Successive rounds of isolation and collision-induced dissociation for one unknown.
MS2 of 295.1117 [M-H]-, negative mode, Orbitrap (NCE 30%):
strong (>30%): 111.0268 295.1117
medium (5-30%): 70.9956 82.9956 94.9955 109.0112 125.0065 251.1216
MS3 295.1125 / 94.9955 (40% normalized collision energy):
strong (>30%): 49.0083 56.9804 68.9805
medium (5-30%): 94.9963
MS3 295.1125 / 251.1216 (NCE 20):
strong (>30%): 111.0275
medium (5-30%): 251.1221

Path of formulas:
C14H19N2O3S-, minus C9H16N2O3 gives C5H3S-
C14H19N2O3S-, minus CO2 gives C13H19N2OS-
1. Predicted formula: C14H20N2O3S
2. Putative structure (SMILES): CCc1ccc(C(=O)N2CCCN(CC(=O)O)CC2)s1
